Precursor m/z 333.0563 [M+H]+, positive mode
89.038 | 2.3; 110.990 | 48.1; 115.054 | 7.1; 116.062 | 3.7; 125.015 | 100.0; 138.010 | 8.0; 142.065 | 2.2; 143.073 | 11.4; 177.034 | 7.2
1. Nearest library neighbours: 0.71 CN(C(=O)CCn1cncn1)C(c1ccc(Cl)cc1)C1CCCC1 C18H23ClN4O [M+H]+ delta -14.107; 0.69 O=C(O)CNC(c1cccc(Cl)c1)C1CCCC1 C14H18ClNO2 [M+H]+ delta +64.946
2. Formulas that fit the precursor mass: C18H11F3OS (+2.3 ppm), C15H13ClN4OS (-2.5 ppm), C12H13F5O3S (-4.6 ppm); 50 CHNOPSFCl formulas within 5 ppm
3. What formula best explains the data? C15H13ClN4OS
4. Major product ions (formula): 125.015 C7H6Cl+; 110.990 C5H3OS+
5. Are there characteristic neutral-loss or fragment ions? 125.015 = chlorobenzyl
6. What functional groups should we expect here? amide; benzene ring; thiophene; aryl chloride
7. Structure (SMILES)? O=C(NCc1cn(Cc2ccccc2Cl)nn1)c1cccs1
8. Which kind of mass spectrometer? Orbitrap ID-X
9. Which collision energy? 60% (normalized)
